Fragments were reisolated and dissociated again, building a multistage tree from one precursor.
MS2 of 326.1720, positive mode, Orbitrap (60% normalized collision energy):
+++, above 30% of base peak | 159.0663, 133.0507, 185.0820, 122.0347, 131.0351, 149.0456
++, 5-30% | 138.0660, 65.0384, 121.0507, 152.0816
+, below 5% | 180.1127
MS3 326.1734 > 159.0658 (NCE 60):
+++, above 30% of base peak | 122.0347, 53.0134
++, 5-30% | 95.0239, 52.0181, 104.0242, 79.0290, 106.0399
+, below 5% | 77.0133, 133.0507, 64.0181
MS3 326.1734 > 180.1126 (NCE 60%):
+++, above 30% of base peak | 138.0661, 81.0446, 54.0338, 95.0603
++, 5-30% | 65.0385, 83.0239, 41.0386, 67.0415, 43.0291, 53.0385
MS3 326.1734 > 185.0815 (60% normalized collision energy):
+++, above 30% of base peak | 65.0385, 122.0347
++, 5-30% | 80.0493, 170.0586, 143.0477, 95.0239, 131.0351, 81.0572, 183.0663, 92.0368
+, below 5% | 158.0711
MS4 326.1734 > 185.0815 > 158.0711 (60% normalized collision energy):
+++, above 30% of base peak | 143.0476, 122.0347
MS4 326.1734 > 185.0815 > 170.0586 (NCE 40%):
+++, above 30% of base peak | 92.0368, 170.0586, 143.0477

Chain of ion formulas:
C16H20N7O+ -(C8H13N3O)-> C8H7N4+
C16H20N7O+ -(C7H6N4)-> C9H14N3O+
C16H20N7O+ -(C6H11N3O)-> C10H9N4+ -(CHN)-> C9H8N3+
C16H20N7O+ -(C6H11N3O)-> C10H9N4+ -(CH3)-> C9H6N4+
- Note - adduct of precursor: [M+H]+
- Which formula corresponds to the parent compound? C16H19N7O
- Enter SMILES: C1(c2nn(C)c(=O)n2C2CC2)CCN(c2nccc(C#N)n2)CC1
